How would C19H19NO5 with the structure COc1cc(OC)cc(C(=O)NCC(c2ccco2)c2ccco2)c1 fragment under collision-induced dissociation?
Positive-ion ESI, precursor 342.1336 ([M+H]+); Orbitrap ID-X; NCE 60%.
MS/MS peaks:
93.0335 999
105.0699 236
122.0363 219
124.0520 215
139.0755 407
155.0704 408
161.0599 151
165.0548 514
